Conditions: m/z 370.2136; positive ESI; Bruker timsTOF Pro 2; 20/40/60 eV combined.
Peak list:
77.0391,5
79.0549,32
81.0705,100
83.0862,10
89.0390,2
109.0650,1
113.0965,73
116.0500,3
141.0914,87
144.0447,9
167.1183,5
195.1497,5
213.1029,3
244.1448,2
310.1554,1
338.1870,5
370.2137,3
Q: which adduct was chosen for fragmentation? [M+H]+. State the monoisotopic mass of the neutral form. 369.2052. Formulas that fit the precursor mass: C11H28FN9O2S (-2.0 ppm), C21H27N3O3 (+2.9 ppm), C17H31F3NO2P (+5.1 ppm), C26H27NO (-8.0 ppm); 44 CHNOPSFCl formulas within 10 ppm. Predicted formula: C21H27N3O3. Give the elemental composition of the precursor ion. C21H28N3O3+. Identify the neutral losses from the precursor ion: CH4O (methanol) to 338.1870. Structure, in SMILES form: COCCC1(C(=O)N2CCN(C(=O)c3cc4ccccc4[nH]3)CC2)CCC1.
